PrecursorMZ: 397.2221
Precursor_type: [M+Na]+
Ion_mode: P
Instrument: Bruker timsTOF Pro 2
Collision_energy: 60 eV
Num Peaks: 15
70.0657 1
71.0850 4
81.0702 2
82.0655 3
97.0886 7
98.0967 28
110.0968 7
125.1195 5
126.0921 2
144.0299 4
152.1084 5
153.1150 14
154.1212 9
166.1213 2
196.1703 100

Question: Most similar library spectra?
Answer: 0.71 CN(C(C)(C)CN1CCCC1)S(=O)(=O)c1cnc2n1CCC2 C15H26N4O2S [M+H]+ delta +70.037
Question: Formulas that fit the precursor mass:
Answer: C18H35N2O4P (-1.5 ppm), C20H30N4O3 (+2.9 ppm), C14H32F2N4O5 (-3.2 ppm), C25H30N2O (-7.8 ppm); 31 CHNOPSFCl formulas within 10 ppm
Question: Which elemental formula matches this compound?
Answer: C20H30N4O3
Question: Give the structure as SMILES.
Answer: CC(C)C(C)C(=O)N1CCCCC1CN(C)C(=O)c1cccc(C(N)=O)n1
